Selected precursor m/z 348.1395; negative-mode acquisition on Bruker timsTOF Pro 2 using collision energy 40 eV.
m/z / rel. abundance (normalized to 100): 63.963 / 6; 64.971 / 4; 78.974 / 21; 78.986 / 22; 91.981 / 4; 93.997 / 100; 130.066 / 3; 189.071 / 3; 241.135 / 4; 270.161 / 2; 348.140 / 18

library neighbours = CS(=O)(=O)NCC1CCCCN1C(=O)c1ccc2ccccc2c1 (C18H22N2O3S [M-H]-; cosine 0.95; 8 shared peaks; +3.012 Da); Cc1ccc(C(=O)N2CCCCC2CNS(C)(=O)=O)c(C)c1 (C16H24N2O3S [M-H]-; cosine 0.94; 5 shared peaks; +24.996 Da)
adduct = [M-H]-
neutral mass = 349.1460
candidate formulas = C17H23N3O3S (+2.2 ppm), C11H24N7O2PS (+5.1 ppm), C19H24ClNO3 (+6.6 ppm), C11H23ClF3N5O2 (-7.0 ppm), C15H22F3N3OS (+9.2 ppm); 61 CHNOPSFCl formulas within 10 ppm
formula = C17H23N3O3S
smiles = Cn1cc(C(=O)N2CCCCC2CNS(C)(=O)=O)c2ccccc21
